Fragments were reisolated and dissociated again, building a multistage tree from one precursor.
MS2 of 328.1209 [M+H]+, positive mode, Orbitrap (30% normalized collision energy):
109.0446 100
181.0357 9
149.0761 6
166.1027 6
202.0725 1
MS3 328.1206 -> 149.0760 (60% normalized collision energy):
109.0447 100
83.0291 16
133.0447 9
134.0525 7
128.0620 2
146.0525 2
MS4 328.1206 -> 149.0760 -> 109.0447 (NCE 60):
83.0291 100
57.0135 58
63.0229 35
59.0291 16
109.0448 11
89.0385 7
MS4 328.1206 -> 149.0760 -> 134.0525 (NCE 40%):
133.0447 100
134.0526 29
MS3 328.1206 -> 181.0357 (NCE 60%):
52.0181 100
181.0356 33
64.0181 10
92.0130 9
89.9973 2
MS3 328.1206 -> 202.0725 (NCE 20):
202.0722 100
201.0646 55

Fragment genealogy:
C16H15FN5O2+ -(C6H5N5O2)-> C10H10F+ -(C3H4)-> C7H6F+
C16H15FN5O2+ -(C6H5N5O2)-> C10H10F+ -(CH3)-> C9H7F+
C16H15FN5O2+ -(C7H7FO)-> C9H8N5O+
Predicted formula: C16H14FN5O2
Name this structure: N-cyclopropyl-N-[(2-fluorophenyl)methyl]-7-oxo-1H,6H,7H-pyrazolo[4,3-d]pyrimidine-3-carboxamide
2D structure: O=c1[nH]cnc2c(C(=O)N(Cc3ccccc3F)C3CC3)[nH]nc12
